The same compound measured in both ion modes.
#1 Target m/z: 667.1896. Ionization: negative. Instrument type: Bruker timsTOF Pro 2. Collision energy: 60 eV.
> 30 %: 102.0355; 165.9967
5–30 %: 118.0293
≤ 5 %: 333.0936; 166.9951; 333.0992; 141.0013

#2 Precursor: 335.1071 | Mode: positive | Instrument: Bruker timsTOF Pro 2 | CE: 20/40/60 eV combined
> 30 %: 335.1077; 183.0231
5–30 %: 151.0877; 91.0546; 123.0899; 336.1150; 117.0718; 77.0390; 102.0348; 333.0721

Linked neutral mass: 334.0984 from 667.1896 as [2M-H]-, 334.0998 from 335.1071 as [M+H]+
Write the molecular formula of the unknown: C16H18N2O4S. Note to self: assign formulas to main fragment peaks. from the [M+H]+ precursor, 102.0348 C7H4N+, 91.0546 C7H7+, 77.0390 C6H5+. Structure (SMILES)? N#Cc1ccccc1S(=O)(=O)N1C(C(=O)O)CC2CCCCC21.
